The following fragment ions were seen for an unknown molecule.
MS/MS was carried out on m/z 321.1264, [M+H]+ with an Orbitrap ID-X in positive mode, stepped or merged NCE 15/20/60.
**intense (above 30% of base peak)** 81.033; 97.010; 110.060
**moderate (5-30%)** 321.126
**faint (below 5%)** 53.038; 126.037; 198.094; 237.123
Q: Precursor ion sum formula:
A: C16H21N2O3S+
Q: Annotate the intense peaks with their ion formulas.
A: 237.123 C12H17N2O3+; 110.060 C6H8NO+; 97.010 C5H5S+; 81.033 C5H5O+; 53.038 C4H5+
Q: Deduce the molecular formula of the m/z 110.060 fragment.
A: C6H8NO+
Q: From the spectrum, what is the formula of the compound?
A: C16H20N2O3S
Q: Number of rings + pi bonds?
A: 8
Q: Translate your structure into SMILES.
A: O=C(NC1CCOCC1)N(Cc1ccoc1)Cc1cccs1
